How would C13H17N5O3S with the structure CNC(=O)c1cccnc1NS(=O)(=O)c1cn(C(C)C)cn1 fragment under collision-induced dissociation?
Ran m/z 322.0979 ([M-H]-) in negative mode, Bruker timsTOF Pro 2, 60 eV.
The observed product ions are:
M/Z,abundance
91.031,1000
93.046,112
108.069,103
109.077,330
118.041,143
133.028,125
148.052,97
157.052,171
Collision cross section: 178.8
